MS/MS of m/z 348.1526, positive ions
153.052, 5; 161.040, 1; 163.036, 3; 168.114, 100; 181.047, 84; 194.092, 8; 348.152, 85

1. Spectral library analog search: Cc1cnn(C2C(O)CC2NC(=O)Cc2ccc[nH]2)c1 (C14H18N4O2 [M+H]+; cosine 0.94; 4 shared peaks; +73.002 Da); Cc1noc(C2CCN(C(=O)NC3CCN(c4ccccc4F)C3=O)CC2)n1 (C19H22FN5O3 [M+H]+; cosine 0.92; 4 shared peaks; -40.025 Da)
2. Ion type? [M+H]+
3. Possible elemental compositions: C19H23FNO2P (+0.8 ppm), C10H21ClF3N7O (+1.4 ppm), C18H19F2N3O2 (+2.3 ppm), C8H26ClN9S2 (+3.5 ppm), C11H16F3N9O (+6.7 ppm); 61 CHNOPSFCl formulas within 10 ppm
4. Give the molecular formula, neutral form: C18H19F2N3O2
5. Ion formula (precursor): C18H20F2N3O2+
6. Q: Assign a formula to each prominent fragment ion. 194.092 C9H12N3O2+, 181.047 C10H7F2O+, 168.114 C8H14N3O+, 153.052 C9H7F2+
7. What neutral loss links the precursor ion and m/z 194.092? C9H8F2
8. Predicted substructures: amide; benzene ring; piperidine; aryl fluoride
9. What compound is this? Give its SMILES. C1C(C(=O)N2CCC(c3nc(C)no3)CC2)C1c1cccc(F)c1F
10. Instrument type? Bruker timsTOF Pro 2
11. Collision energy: 20 eV
12. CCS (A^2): 181.5
